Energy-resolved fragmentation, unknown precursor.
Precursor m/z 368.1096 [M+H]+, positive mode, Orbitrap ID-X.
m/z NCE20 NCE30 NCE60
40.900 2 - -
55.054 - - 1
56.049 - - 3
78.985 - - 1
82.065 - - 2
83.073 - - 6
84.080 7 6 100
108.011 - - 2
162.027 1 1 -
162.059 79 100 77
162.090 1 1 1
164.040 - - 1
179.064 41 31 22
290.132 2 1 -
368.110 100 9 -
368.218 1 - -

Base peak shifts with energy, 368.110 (C16H22N3O3S2+) first, then 84.080 (C5H10N+) at the top of the ramp.
formula: C16H21N3O3S2
smiles: Cc1cc(C)c2sc(NC(=O)C3CCCCN3S(C)(=O)=O)nc2c1
